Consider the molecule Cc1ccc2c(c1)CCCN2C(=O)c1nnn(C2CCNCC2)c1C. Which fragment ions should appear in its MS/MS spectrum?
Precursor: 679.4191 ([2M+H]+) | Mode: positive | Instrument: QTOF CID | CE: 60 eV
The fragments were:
<peaks>
<peak mz="82.066" intensity="7" assignment="C5H8N+"/>
<peak mz="84.082" intensity="41" assignment="C5H10N+"/>
<peak mz="188.108" intensity="100"/>
<peak mz="201.139" intensity="9"/>
<peak mz="229.134" intensity="89"/>
<peak mz="257.140" intensity="37" assignment="C14H17N4O+"/>
</peaks>
Ion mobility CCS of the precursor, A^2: 267.3
